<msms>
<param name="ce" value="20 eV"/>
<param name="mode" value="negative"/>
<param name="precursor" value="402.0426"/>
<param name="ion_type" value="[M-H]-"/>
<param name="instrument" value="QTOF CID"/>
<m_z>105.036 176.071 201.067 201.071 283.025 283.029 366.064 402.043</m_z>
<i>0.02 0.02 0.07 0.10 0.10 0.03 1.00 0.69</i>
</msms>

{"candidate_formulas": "C19H15Cl2N3O3 (+2.1 ppm), C16H14ClF3N3O2P (+8.6 ppm), C15H11Cl2N9O (+8.7 ppm); 219 CHNOPSFCl formulas within 10 ppm", "formula": "C19H15Cl2N3O3", "precursor_ion": "C19H14Cl2N3O3-", "rdbe": "13", "smiles": "O=C(NC1CC1)c1cccc(OCc2nnc(-c3ccc(Cl)cc3Cl)o2)c1"}
